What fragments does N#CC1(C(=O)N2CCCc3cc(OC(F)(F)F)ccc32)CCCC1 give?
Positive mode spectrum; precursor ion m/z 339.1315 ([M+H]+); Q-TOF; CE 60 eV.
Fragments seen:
130.066:49 131.073:31 201.040:33 202.048:38 214.048:37 215.045:66 216.027:100 216.064:41
